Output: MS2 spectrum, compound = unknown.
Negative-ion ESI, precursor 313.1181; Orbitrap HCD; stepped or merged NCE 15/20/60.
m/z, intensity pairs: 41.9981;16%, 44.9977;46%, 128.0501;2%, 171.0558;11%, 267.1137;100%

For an [M+HCOO]- ion, the uncharged species has mass 313.1181 - 44.9982 = 268.1199 Da.
5 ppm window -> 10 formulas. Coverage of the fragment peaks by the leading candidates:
C9H13FN8O +1.0 ppm, 43%
C13H20ClF3 -2.5 ppm, 83%
C14H15F3N2 +4.3 ppm, 43%
C16H16N2O2 -4.8 ppm, 100%
m/z 41.9981 fits C16H16N2O2 (as CNO-) and rules out C13H20ClF3.
The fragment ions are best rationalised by C16H16N2O2 (delta -4.8 ppm, RDBE 10).
Annotated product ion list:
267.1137 C16H15N2O2-, loss of formic acid from the adduct (CH2O2)
171.0558 C10H7N2O-, loss of C7H10O3
41.9981 CNO-, loss of C16H17NO3; cyanate
So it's O=C(NC1C=CC(CO)C1)c1cccc2cnccc12, which fits C16H16N2O2.
